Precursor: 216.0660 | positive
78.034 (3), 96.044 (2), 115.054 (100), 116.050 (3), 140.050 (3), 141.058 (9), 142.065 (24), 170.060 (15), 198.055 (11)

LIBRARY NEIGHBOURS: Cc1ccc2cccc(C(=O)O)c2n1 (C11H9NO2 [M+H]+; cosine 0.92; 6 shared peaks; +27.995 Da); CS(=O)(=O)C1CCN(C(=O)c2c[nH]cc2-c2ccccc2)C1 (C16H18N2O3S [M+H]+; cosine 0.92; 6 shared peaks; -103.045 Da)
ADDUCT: [M+H]+
NEUTRAL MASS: 215.0582
FORMULA: C12H9NO3
SMILES: O=C(O)c1ncccc1Oc1ccccc1
NAME: 3-phenoxypyridine-2-carboxylic acid
INSTRUMENT: Orbitrap ID-X
COLLISION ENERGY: 60% (normalized)
